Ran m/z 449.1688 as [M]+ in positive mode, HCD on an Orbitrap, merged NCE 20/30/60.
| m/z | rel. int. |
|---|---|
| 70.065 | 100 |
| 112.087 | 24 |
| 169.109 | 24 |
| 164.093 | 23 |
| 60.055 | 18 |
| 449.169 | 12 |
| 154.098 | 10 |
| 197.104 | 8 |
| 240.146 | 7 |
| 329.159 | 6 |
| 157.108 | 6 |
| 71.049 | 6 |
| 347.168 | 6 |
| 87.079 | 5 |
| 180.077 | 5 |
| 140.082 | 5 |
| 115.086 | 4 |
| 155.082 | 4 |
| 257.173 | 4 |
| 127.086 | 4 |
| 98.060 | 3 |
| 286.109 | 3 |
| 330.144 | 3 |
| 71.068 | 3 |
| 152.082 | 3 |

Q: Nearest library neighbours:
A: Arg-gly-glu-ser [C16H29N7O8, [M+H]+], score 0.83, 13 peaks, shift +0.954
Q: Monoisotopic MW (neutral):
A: 449.1693
Q: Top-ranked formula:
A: C15H27N7O7S
Q: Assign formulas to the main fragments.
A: 169.109 C7H13N4O+; 112.087 C5H10N3+; 70.065 C4H8N+
Q: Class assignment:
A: Carboxylic acids and derivatives / Amino acids, peptides, and analogues
Q: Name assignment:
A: Arg-Gly-Asp-Cys
Q: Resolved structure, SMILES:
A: NC(N)=NCCCC(N)C(=O)NCC(=O)NC(CC(=O)O)C(=O)NC(CS)C(=O)O
